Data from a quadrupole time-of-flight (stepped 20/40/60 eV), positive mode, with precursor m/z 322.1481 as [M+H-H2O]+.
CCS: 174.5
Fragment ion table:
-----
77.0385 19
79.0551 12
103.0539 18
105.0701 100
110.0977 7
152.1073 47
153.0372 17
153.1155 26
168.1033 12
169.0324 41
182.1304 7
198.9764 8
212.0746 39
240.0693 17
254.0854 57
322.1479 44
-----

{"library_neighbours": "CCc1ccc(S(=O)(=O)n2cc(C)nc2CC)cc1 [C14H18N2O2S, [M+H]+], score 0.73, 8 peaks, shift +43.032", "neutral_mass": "339.1504", "candidate_formulas": "C17H25NO4S (+2.8 ppm), C14H24ClF2N3O2 (-3.3 ppm), C9H22ClN9O3 (-6.0 ppm); 42 CHNOPSFCl formulas within 10 ppm", "formula": "C17H25NO4S", "fragments": "254.0854 C12H16NO3S+; 212.0746 C10H14NO2S+; 169.0324 C8H9O2S+; 153.1155 C9H15NO+; 152.1073 C9H14NO+; 105.0701 C8H9+; 103.0539 C8H7+; 77.0385 C6H5+", "smiles": "Cc1ccc(S(=O)(=O)N2CCOCC2C2CCCC2O)cc1C"}
